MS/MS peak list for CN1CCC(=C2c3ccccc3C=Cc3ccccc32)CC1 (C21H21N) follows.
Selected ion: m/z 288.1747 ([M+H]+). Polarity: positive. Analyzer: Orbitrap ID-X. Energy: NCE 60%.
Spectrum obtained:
M (5–30 %) | 42.0337 [C2H4N+],44.0494 [C2H6N+],67.0539 [C5H7+],91.0539 [C7H7+],94.0648 [C6H8N+],97.0884 [C6H11N+],117.0697 [C9H9+],129.0697 [C10H9+],196.1122 [C14H14N+],202.0780 [C16H10+],203.0858 [C16H11+],204.0937 [C16H12+],215.0861 [C17H11+],216.0938 [C17H12+],217.1015 [C17H13+]
S (> 30 %) | 58.0649 [C3H8N+],70.0649 [C4H8N+],82.0649 [C5H8N+],96.0805 [C6H10N+],191.0858 [C15H11+]
